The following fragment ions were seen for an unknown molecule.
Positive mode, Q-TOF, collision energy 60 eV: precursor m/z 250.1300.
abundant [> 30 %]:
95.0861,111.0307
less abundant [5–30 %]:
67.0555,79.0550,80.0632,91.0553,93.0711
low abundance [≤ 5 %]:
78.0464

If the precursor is [M+H]+, then M = 250.1300 - 1.0073 = 249.1227 Da.
Formula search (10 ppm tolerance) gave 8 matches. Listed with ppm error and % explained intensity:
C11H15N5O2 +0.6 ppm, 100%
C11H23NOS2 +2.5 ppm, 77%
C10H19NO6 +6.0 ppm, 77%
C9H20N3O3P -6.0 ppm, 92%
Most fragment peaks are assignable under C11H15N5O2, so it is kept (+0.6 ppm, RDBE 7).
How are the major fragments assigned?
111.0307 C3H3N4O+, loss of C8H13NO
95.0861 C7H11+, loss of C4H5N5O2
91.0553 C7H7+, loss of C4H9N5O2
79.0550 C6H7+, loss of C5H9N5O2
67.0555 C5H7+, loss of C6H9N5O2
Annotation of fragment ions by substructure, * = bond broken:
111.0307 *c1nn[nH]c1C(N)=O
95.0861 *CC1=CCCCC1
79.0550 *C1=CCCCC1
What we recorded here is 4-[2-(cyclohex-1-en-1-yl)acetamido]-1H-1,2,3-triazole-5-carboxamide, with formula C11H15N5O2 and SMILES C(N)(=O)c1[nH]nnc1NC(=O)CC1=CCCCC1.
